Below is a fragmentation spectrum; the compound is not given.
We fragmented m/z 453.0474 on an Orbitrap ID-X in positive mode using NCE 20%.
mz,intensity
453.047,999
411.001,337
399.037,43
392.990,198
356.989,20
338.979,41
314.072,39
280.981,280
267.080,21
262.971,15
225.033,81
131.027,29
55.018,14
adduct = [M+H]+
formula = C19H21BrN2O4S
smiles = COc1ccc(Br)cc1C1C(C(=O)OC(C)C)=C(C)N=C2SCCC(=O)N21
